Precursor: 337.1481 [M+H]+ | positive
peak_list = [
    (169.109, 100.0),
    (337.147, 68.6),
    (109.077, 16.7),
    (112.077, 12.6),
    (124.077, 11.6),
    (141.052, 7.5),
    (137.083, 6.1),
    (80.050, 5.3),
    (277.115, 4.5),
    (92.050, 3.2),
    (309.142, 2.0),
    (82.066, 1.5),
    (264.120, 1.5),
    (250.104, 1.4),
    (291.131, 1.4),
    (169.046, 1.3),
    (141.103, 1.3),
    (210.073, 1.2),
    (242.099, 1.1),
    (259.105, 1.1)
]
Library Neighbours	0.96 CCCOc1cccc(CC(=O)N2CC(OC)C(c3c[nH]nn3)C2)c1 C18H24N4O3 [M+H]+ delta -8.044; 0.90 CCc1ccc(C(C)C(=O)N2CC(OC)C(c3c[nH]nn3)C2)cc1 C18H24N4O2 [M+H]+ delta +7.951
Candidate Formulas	C10H24Cl2F2N6 (+0.2 ppm), C8H20ClF3N8O (+2.2 ppm), C16H18F2N4O2 (+3.1 ppm); 52 CHNOPSFCl formulas within 10 ppm
Formula	C16H18F2N4O2
Fragments	141.052 C8H7F2+; 112.077 C6H10NO+
Groups	amide, methoxy, benzene ring, pyrrolidine, aryl fluoride
Smiles	n1n[nH]cc1C1CN(C(=O)CCc2cccc(F)c2F)CC1OC
Instrument	Bruker timsTOF Pro 2
Collision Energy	20 eV
Ccs	172.2
